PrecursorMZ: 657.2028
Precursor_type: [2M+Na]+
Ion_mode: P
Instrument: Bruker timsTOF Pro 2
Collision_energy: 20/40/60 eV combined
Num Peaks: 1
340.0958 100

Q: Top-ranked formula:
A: C17H16FNO4
